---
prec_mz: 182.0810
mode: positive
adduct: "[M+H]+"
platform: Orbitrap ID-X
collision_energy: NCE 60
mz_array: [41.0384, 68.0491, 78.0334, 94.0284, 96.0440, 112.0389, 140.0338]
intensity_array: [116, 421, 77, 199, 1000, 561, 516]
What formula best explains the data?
C9H11NO3
Putative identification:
5-Isopropoxynicotinic acid
Give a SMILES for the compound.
CC(C)Oc1cncc(C(=O)O)c1
